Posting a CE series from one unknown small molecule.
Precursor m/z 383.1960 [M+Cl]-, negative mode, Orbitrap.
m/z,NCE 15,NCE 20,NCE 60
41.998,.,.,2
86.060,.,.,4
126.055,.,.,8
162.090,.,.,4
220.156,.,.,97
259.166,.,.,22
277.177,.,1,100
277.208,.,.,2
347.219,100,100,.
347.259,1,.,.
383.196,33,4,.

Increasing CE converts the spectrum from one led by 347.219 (C17H27N6O2-) to one led by 277.177 (C13H21N6O-).
Assign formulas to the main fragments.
347.219 C17H27N6O2-, 277.177 C13H21N6O-, 259.166 C13H19N6-, 220.156 C11H18N5-
Which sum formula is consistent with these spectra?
C17H28N6O2
Compound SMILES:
CCCC(=O)NCC(=O)Nc1c(C)nc(N2CCN(C)CC2)nc1C
